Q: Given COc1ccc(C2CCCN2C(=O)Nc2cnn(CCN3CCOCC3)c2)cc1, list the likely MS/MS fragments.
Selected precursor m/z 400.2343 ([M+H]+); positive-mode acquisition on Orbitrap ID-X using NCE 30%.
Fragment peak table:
BIG PEAKS (above 30% of base peak) at m/z 223.119 114.091.
MID-SIZE PEAKS (5-30%) at m/z 400.234 292.177 70.065.
